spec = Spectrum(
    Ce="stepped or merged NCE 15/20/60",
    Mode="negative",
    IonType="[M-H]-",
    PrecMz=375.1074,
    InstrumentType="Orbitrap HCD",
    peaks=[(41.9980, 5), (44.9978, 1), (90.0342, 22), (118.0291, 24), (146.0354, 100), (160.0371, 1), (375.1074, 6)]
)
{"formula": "C18H15F3N4O2", "smiles": "O=C(CCCn1nnc2ccccc2c1=O)Nc1ccc(C(F)(F)F)cc1"}
